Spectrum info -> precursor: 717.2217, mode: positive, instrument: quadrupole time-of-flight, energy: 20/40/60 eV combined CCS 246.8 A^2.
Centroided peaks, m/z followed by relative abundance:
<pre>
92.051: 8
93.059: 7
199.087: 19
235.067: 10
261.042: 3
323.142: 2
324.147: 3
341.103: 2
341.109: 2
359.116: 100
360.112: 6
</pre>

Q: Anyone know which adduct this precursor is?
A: [2M+H]+
Q: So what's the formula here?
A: C19H19ClN2O3
Q: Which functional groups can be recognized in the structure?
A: amide, benzene ring, pyridine, aryl chloride
Q: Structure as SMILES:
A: O=C(Nc1ccc(OCc2cccnc2)c(Cl)c1)C1CC2CCC1O2
